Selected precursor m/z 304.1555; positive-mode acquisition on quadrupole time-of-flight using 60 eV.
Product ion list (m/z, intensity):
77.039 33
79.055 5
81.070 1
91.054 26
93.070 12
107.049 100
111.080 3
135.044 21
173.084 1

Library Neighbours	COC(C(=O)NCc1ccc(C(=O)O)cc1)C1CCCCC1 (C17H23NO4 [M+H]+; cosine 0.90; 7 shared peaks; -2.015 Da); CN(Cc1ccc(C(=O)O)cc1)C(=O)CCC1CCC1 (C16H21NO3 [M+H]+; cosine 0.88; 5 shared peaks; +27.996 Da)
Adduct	[M+H]+
Formula	C17H21NO4
Diagnostic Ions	91.054 = benzyl/tropylium; 77.039 = phenyl
Smiles	c1cc(CN(C)C(=O)C2OCC3CCCC32)ccc1C(=O)O
